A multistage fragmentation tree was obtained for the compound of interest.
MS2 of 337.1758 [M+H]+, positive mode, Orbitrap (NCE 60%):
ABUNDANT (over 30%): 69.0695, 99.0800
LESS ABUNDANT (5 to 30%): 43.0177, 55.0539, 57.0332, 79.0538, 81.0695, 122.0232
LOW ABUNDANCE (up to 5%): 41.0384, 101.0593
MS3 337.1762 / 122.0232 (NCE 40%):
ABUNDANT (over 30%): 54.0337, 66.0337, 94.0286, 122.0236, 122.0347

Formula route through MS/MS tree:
C17H25N2O5+, minus C11H21NO3 gives C6H4NO2+
What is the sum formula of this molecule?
C17H24N2O5
Structure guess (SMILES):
COC(=O)CCCNC(=O)c1ccc(OCC2CCOCC2)nc1
